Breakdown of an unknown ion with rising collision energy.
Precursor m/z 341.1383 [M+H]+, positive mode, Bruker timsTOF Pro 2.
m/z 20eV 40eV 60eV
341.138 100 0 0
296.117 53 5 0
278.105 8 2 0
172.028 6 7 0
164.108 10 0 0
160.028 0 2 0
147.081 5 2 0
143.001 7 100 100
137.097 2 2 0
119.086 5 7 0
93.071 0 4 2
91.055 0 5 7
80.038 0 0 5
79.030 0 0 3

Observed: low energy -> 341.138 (C15H22ClN4O3+) base peak; high energy -> 143.001 (C5H4ClN2O+) base peak.
- Fragment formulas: 296.117 C14H19ClN3O2+, 143.001 C5H4ClN2O+
- What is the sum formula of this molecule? C15H21ClN4O3
- Annotation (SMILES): Cn1ncc(Cl)c1C(=O)N1CCC(C2CCC(C(N)=O)O2)CC1
